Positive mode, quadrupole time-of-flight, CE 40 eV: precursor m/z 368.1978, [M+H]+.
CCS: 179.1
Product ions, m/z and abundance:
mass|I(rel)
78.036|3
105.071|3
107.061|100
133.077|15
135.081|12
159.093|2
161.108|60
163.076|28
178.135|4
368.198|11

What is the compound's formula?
C21H25N3O3
Structural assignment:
COc1ccc2c(c1)CC(C(=O)NC1CCN(c3ccccn3)CC1)CO2
